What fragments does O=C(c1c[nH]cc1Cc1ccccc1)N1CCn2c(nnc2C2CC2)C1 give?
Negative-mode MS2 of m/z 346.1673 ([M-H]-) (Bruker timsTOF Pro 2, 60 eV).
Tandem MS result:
<mz_array>96.056 121.065 122.073 133.053 134.072 156.082 161.082 163.099</mz_array>
<intensity_array>0.04 0.67 0.07 0.04 0.06 1.00 0.03 0.05</intensity_array>
<assignment>"C4H6N3-" "" "C6H8N3-" "C6H5N4-" "C7H8N3-" "C11H10N-" "C8H9N4-" "C8H11N4-"</assignment>
